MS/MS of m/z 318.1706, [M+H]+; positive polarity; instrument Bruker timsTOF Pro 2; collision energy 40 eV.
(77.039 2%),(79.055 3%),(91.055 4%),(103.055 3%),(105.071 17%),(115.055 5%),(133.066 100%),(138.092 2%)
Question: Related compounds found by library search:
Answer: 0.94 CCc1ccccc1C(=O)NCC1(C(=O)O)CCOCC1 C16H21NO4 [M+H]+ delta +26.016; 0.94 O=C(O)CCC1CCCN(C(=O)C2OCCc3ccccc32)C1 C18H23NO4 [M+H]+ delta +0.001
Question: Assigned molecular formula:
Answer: C18H23NO4
Question: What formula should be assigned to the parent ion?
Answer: C18H24NO4+
Question: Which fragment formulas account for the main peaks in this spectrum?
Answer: 133.066 C9H9O+; 115.055 C9H7+; 105.071 C8H9+
Question: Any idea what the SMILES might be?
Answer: C1COC(C(=O)N2CCCCC2CCC(=O)O)c2ccccc21
Question: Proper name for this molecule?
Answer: 3-[1-(3,4-dihydro-1H-2-benzopyran-1-carbonyl)piperidin-2-yl]propanoic acid
